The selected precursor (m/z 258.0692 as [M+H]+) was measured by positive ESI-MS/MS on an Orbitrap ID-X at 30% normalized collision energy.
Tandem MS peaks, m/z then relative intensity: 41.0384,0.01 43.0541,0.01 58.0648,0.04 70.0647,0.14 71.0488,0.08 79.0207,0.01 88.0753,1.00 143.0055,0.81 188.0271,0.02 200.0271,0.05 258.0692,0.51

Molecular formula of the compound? C12H13ClFNO2
Annotated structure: O=C(Cc1c(F)cccc1Cl)N1CC(CO)C1
